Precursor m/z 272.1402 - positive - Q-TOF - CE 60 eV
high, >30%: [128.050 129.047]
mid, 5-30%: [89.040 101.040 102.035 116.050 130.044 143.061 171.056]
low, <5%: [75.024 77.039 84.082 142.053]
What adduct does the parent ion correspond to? [M+H]+
Formula: C15H17N3O2
Report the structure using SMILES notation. CC1C(O)CCN1C(=O)c1cnc2ccccc2c1N
Compound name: (2S,3S)-1-(4-aminoquinoline-3-carbonyl)-2-methylpyrrolidin-3-ol
